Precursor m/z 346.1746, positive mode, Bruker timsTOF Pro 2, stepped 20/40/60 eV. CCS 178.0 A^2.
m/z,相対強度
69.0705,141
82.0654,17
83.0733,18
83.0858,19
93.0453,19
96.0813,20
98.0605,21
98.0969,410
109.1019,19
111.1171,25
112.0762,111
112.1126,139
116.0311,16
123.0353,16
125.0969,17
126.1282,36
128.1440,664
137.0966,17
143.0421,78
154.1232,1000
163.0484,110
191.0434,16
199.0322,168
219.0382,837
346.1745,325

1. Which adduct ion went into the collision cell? [M+H]+
2. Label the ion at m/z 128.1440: C8H18N+
3. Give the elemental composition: C16H22F3N3O2
4. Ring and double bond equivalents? 6
5. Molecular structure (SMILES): CC1CCN(C(=O)Nc2cccn(CC(F)(F)F)c2=O)CC1(C)C
